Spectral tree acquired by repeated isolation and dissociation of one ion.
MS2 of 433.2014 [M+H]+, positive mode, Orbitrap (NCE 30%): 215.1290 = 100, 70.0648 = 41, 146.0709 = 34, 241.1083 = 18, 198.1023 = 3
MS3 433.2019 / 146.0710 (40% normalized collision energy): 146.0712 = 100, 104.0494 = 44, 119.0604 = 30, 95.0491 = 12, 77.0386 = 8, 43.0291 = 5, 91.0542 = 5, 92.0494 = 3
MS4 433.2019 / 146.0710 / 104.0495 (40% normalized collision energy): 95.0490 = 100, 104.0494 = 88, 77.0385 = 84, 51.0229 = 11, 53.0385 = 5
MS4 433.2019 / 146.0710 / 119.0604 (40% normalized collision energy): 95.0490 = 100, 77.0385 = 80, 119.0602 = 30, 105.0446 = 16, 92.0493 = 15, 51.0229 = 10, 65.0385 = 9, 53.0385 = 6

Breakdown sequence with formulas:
C20H29N6O3S+, minus C12H21N3O3S gives C8H8N3+, minus CH2N2 gives C7H6N+
C20H29N6O3S+, minus C12H21N3O3S gives C8H8N3+, minus CHN gives C7H7N2+
Provide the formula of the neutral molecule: C20H28N6O3S
Propose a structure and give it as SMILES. CCS(=O)(=O)N1CCC(NC(=O)N2CCCC2c2nc(-c3ccccc3)n[nH]2)CC1
